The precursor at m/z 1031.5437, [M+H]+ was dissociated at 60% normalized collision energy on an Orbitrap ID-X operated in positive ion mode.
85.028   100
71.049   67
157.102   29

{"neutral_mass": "1030.5349", "formula": "C51H82O21", "fragments": "85.028 C4H5O2+; 71.049 C4H7O+", "smiles": "CC1=C(CCC(C)COC2OC(CO)C(O)C(O)C2O)OC2CC3C4CC=C5CC(OC6OC(CO)C(OC7OC(C)C(O)C(O)C7O)C(O)C6OC6OC(C)C(O)C(O)C6O)CCC5(C)C4CCC3(C)C12", "name": "Pseudoprotodioscin", "reported_from": "Smilax china, Dioscorea panthaica, Smilax stans, among others"}
